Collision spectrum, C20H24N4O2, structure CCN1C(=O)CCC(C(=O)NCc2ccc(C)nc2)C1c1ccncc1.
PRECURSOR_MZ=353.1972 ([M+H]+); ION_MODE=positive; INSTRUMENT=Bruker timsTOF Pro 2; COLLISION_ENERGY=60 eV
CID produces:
strong (>30%): 106.0658 [C7H8N+] 135.0923 [C8H11N2+] 77.0395 [C6H5+] 80.0504 [C5H6N+]
medium (5-30%): 132.0814 [C9H10N+] 130.0657 [C9H8N+] 175.0872 [C10H11N2O+] 79.0553 118.0655 [C8H8N+] 117.0579 [C8H7N+] 149.0719 [C8H9N2O+]
Collision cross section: 181.7
